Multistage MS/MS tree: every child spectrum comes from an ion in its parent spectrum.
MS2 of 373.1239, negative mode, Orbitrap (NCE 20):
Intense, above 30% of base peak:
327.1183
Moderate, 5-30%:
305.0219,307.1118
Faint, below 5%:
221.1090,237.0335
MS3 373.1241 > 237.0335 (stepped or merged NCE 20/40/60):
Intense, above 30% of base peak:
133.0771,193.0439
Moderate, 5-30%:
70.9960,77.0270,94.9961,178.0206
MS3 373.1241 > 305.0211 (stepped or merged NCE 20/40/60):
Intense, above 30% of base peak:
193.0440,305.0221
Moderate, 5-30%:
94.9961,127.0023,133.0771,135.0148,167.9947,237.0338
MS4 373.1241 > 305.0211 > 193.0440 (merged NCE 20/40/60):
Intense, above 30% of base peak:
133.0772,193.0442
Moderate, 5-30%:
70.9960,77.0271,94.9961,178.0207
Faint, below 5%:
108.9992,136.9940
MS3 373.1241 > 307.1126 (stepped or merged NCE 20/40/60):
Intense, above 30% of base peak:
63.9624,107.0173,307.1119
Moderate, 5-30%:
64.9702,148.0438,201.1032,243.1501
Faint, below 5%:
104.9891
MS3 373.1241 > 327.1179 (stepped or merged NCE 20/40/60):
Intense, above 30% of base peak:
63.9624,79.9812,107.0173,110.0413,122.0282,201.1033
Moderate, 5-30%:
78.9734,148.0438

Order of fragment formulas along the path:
C16H22FN2O5S- -(C6H13FO2)-> C10H9N2O3S-
C16H22FN2O5S- -(CH3FO2)-> C15H19N2O3S-
C16H22FN2O5S- -(CH2O2)-> C15H20FN2O3S-
Adduct	[M+HCOO]-
Formula	C15H21FN2O3S
Smiles	CCCS(=O)(=O)N1CCC(C(=O)Nc2ccccc2F)CC1
